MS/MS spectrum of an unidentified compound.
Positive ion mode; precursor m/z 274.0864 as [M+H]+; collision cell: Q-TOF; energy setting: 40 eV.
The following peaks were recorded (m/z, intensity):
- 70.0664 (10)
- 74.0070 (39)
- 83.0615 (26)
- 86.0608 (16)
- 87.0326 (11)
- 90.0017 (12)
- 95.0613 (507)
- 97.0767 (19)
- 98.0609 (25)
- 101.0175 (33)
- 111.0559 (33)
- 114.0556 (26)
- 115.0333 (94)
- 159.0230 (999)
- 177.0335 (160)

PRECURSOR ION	C10H16N3O4S+
FORMULA	C10H15N3O4S
SMILES	Cc1nc(S(=O)(=O)N2CCC(C(=O)O)C2)cn1C
